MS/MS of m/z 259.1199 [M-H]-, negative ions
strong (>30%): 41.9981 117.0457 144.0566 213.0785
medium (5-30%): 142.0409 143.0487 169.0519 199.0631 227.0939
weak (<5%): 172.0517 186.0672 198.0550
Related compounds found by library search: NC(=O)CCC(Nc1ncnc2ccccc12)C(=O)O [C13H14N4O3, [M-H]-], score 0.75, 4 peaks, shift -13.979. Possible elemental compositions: C13H16N4O2 (-0.6 ppm), C13H24OS2 (+1.2 ppm), C10H20ClF3N2 (+1.8 ppm), C8H17ClN8 (+2.7 ppm), C10H17FN4O3 (-5.0 ppm); 8 CHNOPSFCl formulas within 5 ppm. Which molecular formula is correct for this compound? C13H16N4O2. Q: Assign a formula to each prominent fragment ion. 227.0939 C12H11N4O-; 213.0785 C11H9N4O-; 199.0631 C10H7N4O-; 169.0519 C9H5N4-; 144.0566 C8H6N3-; 143.0487 C8H5N3-; 142.0409 C8H4N3-; 41.9981 CNO-. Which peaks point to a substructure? 41.9981 = cyanate. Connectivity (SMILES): CCC(CO)NC(=O)c1ccc2c(N)ncnc2c1. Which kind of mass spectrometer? Orbitrap ID-X. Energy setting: NCE 60%.
